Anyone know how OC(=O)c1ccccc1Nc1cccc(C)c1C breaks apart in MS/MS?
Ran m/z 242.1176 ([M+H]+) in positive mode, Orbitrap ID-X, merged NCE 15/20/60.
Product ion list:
# INTENSE (above 30% of base peak)
209.0835	224.1067
# MODERATE (5-30%)
180.0809	181.0883	208.0758	242.1168
